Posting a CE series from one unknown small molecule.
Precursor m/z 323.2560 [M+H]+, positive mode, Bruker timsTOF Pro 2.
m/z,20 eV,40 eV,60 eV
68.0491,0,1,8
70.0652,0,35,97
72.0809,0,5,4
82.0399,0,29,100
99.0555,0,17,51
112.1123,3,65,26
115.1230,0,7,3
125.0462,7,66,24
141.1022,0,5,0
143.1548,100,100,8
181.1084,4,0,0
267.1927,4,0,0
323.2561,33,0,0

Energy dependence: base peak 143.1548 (C8H19N2+) at low CE -> 82.0399 (C3H4N3+) at high CE.
For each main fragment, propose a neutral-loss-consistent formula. 143.1548 C8H19N2+, 125.0462 C4H5N4O+, 112.1123 C7H14N+, 99.0555 C4H7N2O+, 82.0399 C3H4N3+, 70.0652 C4H8N+
Elemental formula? C16H30N6O
Compound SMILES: CC(C)N1CCC(N(C)C(=O)NCc2ncnn2C(C)(C)C)C1
